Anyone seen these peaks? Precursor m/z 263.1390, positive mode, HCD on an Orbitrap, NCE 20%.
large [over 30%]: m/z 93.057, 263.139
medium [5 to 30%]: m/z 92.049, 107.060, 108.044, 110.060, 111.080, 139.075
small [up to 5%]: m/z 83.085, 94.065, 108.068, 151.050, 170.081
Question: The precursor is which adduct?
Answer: [M+H]+
Question: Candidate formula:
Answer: C14H18N2O3
Question: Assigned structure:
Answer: O=C(NOCc1cccnc1)C12CCCC1OCC2
